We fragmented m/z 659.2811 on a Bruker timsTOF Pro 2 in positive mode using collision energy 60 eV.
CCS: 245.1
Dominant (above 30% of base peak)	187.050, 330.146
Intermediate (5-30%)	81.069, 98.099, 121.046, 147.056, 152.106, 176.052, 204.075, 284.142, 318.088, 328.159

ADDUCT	[2M+H]+
NEUTRAL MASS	329.1376
FORMULA	C17H19N3O4
PRECURSOR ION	C34H39N6O8+
SMILES	O=C(Cn1cnc2ccccc2c1=O)NC1(C(=O)O)CCCCC1
